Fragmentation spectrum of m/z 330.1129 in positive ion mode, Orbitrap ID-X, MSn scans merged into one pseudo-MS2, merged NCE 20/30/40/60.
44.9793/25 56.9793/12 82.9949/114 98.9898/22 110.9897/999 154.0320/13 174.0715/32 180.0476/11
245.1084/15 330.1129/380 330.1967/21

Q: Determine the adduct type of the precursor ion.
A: [M+H]+
Q: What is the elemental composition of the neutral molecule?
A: C14H15N7OS
Q: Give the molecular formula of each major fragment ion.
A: 110.9897 C5H3OS+; 82.9949 C4H3S+
Q: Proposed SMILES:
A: Cn1nnc2c(N3CCN(C(=O)c4cccs4)CC3)ncnc21
